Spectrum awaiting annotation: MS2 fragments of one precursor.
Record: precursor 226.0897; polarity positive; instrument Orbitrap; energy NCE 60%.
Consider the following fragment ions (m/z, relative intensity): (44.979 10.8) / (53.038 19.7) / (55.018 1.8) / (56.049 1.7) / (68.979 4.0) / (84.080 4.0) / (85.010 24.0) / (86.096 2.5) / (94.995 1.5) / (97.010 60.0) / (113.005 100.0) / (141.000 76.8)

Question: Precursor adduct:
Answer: [M+H]+
Question: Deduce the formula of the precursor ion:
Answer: C11H16NO2S+
Question: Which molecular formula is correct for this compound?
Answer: C11H15NO2S
Question: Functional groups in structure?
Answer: carboxylic acid; tertiary amine; piperidine; thiophene
Question: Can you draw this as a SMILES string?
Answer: s1c(CN2CCCCC2)ccc1C(=O)O
